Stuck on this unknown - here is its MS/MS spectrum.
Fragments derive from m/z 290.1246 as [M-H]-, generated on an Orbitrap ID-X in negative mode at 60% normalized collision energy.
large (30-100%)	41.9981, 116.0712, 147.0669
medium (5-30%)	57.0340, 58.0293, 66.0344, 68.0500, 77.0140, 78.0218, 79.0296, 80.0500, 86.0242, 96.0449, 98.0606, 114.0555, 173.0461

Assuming [M-H]-, subtracting the adduct gives 290.1246 + 1.0073 = 291.1319 Da for the neutral.
Tolerance 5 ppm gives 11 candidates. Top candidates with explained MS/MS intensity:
C12H21NO7 +0.3 ppm, 60%
C13H25NO2S2 -2.7 ppm, 60%
C11H16F3N5O +4.1 ppm, 75%
C13H17N5O3 -4.3 ppm, 100%
With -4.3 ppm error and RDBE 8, C13H17N5O3 fits the fragments better than the alternatives.
Explained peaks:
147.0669 C7H7N4-, loss of C6H9NO3
116.0712 C5H10NO2-, loss of C8H6N4O
114.0555 C5H8NO2-, loss of C8H8N4O
80.0500 C5H6N-, loss of C8H10N4O3
41.9981 CNO-, loss of C12H16N4O2; cyanate
Putative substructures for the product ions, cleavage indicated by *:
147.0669 *Nc1ccc2nc(C)nn2c1
116.0712 *N1CC(O)CC1CO
114.0555 *N1CC(O)CC1CO
Assigned: (2S,4S)-4-hydroxy-2-(hydroxymethyl)-N-{2-methyl-[1,2,4]triazolo[1,5-a]pyridin-6-yl}pyrrolidine-1-carboxamide / C13H17N5O3 / Cc1nc2ccc(NC(=O)N3CC(O)CC3CO)cn2n1
